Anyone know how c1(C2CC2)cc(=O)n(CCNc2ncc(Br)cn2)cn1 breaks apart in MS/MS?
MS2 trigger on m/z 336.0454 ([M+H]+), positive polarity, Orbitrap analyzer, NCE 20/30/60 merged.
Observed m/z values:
# short
93.057,119.060,120.044,137.071
# medium
92.049
# tall
163.086,199.982,336.045
